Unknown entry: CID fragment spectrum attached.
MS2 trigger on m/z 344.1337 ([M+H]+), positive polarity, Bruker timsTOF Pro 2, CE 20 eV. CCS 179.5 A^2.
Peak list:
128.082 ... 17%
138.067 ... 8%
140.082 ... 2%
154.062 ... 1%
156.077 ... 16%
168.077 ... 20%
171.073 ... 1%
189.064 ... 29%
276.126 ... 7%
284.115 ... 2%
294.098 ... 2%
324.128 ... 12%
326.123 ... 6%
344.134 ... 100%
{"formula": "C14H16F3N5O2", "smiles": "COc1cc(NC(=O)Cn2nc(C(F)(F)F)c3c2CCC3)nn1C", "name": "N-(5-methoxy-1-methyl-1H-pyrazol-3-yl)-2-[3-(trifluoromethyl)-1H,4H,5H,6H-cyclopenta[c]pyrazol-1-yl]acetamide"}
